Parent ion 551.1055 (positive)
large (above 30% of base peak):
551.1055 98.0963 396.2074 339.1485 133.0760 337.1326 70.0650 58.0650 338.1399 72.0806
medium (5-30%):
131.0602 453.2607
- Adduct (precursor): [M+H]+
- Formula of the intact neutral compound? C25H23IN6O
- The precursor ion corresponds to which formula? C25H24IN6O+
- Give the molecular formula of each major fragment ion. 396.2074 C24H24N6+; 338.1399 C21H16N5+; 72.0806 C4H10N+; 70.0650 C4H8N+; 58.0650 C3H8N+
- Enter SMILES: CN1CCN(c2ccc3nc(-c4ccc5nc(-c6ccc(O)c(I)c6)[nH]c5c4)[nH]c3c2)CC1
- Instrument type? Orbitrap ID-X, MSn scans merged into one pseudo-MS2
- CE: merged NCE 20/40/60
